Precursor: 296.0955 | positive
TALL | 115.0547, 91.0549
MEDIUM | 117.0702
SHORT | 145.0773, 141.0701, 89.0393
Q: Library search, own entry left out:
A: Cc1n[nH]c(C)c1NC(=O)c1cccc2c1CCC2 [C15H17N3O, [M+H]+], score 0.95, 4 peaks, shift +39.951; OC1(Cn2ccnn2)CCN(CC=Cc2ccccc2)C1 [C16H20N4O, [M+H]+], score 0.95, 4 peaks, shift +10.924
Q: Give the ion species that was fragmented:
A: [M+H]+
Q: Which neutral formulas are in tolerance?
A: C14H17NO4S (+1.3 ppm), C11H15F2NO6 (+5.0 ppm), C18H9N5 (+8.2 ppm), C11H19Cl2N3O2 (+9.5 ppm); 37 CHNOPSFCl formulas within 10 ppm
Q: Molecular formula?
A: C14H17NO4S
Q: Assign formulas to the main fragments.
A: 117.0702 C9H9+; 115.0547 C9H7+; 91.0549 C7H7+
Q: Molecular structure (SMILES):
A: C1CCc2ccc(S(=O)(=O)N3CCC(C(=O)O)C3)cc21
Q: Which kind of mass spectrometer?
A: Bruker timsTOF Pro 2
Q: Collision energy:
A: 60 eV
Q: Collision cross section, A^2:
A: 163.4
